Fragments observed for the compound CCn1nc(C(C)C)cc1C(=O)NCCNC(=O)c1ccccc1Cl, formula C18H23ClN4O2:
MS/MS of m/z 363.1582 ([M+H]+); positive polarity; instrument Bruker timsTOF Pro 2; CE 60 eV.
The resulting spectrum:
strong (>30%): 137.071 [C7H9N2O+] 138.995 [C7H4ClO+] 165.103 [C9H13N2O+]
medium (5-30%): 111.000 [C6H4Cl+] 122.048 136.087 [C7H10N3+] 164.119 [C9H14N3+]
weak (<5%): 75.023 [C6H3+] 94.053 [C5H6N2+] 182.037 [C9H9ClNO+]
Collision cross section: 190.6
